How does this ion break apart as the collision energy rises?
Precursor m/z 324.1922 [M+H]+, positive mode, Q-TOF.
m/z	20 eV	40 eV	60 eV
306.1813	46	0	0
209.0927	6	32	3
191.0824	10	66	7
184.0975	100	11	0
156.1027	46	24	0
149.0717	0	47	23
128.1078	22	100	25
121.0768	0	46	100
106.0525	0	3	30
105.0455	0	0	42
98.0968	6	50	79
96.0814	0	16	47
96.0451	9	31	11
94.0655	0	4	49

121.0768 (C7H9N2+) becomes the base peak at high energy, while 184.0975 (C9H14NO3+) holds that role at low energy.
Give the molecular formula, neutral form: C16H25N3O4. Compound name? N-[(3-ethyl-5-methyl-1,2-oxazol-4-yl)methyl]-2-(3-methoxy-2-oxoazepan-1-yl)acetamide. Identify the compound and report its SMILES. CCc1noc(C)c1CNC(=O)CN1CCCCC(OC)C1=O.
